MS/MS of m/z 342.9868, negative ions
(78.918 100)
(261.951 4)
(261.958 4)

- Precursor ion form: [M-H]-
- Neutral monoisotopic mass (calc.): 343.9943
- Which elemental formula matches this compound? C11H13BrN4O2S
- What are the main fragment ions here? 78.918 Br-
- Deduced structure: Cc1cccc(S(=O)(=O)N(C)Cc2nnc[nH]2)c1Br
- Which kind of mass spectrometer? Bruker timsTOF Pro 2
- CE: 40 eV
- Collision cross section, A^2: 178.6
